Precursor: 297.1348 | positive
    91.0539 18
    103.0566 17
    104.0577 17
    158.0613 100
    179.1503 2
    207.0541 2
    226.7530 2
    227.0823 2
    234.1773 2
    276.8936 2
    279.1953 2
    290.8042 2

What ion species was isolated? [M+H]+. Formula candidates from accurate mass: C16H16N4O2 (+0.7 ppm), C10H21ClN4O4 (+8.1 ppm), C14H15F3N4 (+8.9 ppm); 30 CHNOPSFCl formulas within 10 ppm. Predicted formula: C16H16N4O2. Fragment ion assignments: 158.0613 C10H8NO+. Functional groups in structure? amide, benzene ring, indole. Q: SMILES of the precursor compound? Cc1ccc2cc(C(=O)NCc3nnc(C4CC4)o3)[nH]c2c1. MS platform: Bruker timsTOF Pro 2. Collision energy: 40 eV. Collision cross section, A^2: 243.2.
